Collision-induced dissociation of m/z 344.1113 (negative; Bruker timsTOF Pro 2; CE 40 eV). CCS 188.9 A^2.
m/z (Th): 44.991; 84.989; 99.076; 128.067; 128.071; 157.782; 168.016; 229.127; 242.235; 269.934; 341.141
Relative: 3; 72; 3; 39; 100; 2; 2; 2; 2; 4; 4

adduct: [M-H]-
candidate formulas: C16H18F3NO4 (-0.6 ppm), C16H22Cl2FN3 (+3.2 ppm), C11H25Cl2N5OS (+8.4 ppm), C25H15NO (+9.3 ppm), C16H19ClF3N3 (-9.8 ppm); 68 CHNOPSFCl formulas within 10 ppm
formula: C16H18F3NO4
fragments: 128.071 C6H10NO2-; 84.989 CF3O-
groups: carboxylic acid; amide; benzene ring; piperidine; trifluoromethyl
smiles: O=C(O)C1CCN(C(=O)CCc2ccccc2OC(F)(F)F)CC1
name: 1-{3-[2-(trifluoromethoxy)phenyl]propanoyl}piperidine-4-carboxylic acid
